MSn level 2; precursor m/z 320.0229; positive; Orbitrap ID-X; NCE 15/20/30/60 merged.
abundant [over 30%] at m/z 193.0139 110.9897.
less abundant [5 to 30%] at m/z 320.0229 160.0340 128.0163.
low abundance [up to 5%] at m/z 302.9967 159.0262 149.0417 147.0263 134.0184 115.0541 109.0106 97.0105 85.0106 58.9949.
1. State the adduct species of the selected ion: [M+H]+
2. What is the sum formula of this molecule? C15H13NOS3
3. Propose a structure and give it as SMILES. O=C(NCCc1ccc(-c2cccs2)s1)c1cccs1
4. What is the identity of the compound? N-(2-{[2,2'-bithiophene]-5-yl}ethyl)thiophene-2-carboxamide
